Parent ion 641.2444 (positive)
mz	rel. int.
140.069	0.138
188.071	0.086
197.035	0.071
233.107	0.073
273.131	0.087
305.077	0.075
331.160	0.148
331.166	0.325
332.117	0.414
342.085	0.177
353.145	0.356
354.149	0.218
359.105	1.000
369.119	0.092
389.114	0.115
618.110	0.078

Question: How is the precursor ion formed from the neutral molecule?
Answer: [2M+Na]+
Question: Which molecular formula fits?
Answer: C18H16FN3O
Question: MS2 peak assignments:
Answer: 332.117 C18H16FN3NaO+
Question: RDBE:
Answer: 12
Question: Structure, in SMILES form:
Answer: c1[nH]nc(-c2ccccc2F)c1NC(=O)c1cc(C)cc(C)c1
Question: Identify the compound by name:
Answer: N-[3-(2-fluorophenyl)-1H-pyrazol-4-yl]-3,5-dimethylbenzamide
Question: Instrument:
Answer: Bruker timsTOF Pro 2
Question: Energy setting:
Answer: 20/40/60 eV combined
Question: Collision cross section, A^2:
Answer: 226.4
